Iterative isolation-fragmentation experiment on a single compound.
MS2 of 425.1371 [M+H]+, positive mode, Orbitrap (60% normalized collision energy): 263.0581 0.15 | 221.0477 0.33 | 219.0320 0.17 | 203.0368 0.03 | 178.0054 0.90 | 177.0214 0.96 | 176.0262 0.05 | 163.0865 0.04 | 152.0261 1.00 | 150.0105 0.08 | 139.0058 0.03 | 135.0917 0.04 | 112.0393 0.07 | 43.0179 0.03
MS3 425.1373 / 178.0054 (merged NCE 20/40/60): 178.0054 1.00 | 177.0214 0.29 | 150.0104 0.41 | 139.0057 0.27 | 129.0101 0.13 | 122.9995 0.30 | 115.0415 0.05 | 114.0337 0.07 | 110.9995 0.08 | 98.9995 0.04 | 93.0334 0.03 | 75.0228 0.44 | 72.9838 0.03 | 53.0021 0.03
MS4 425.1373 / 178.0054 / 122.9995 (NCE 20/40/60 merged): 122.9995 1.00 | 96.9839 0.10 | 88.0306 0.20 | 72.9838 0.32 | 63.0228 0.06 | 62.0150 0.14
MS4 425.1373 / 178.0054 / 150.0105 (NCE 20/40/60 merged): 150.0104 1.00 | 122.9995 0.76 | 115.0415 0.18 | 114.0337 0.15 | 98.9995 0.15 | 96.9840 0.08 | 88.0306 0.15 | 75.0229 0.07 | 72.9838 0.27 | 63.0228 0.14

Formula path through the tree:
C22H22ClN4O3+, minus C13H17N3O2 gives C9H5ClNO+, minus C2HNO gives C7H4Cl+
C22H22ClN4O3+, minus C13H17N3O2 gives C9H5ClNO+, minus CO gives C8H5ClN+
Question: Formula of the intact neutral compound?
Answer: C22H21ClN4O3
Question: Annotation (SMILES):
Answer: Cc1nn(CCNC(=O)c2c(-c3ccccc3Cl)noc2C)c(C)c1-c1ccco1
